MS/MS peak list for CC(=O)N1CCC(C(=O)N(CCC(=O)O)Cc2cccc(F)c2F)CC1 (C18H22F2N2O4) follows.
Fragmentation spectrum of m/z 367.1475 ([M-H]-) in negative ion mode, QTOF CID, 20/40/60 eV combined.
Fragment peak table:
113.0209 9 C6H3F2-
149.0287 33 C8H4FNO-
214.0690 25 C10H10F2NO2-
233.1070 8
253.1118 9
275.1208 27
295.1253 100
367.1458 32 C18H21F2N2O4-
